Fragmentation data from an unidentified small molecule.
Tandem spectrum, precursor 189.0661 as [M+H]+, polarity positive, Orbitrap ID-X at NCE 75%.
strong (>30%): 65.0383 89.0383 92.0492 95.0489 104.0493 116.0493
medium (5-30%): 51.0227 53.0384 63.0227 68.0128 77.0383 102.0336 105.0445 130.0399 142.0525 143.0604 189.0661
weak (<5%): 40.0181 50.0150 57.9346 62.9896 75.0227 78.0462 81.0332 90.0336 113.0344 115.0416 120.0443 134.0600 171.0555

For [M+H]+ the neutral molecule weighs 189.0661 - 1.0073 = 188.0588.
How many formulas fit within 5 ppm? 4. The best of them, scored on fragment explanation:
C10H8N2O2 +1.3 ppm, 98%
C5H11F3N2S -3.6 ppm, 0%
C7H12ClF3 +4.6 ppm, 0%
C7H9FN2O3 -4.8 ppm, 50%
No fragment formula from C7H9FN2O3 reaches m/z 142.0525, yet C10H8N2O2 explains it as C9H6N2+.
Formula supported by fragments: C10H8N2O2, +1.3 ppm, RDBE 8.
Major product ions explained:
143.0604 C9H7N2+, loss of formic acid (or H2O + CO) (CH2O2)
142.0525 C9H6N2+, loss of CH3O2
78.0462 C6H6+, loss of C4H3N2O2
77.0383 C6H5+, loss of C4H4N2O2; phenyl
75.0227 C6H3+, loss of C4H6N2O2
Annotation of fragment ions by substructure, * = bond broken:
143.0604 *c1cn(-c2ccccc2)cn1
142.0525 *c1cn(-c2ccccc2)cn1
78.0462 *c1ccccc1
77.0383 *c1ccccc1
Output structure O=C(O)c1cn(-c2ccccc2)cn1, formula C10H8N2O2.
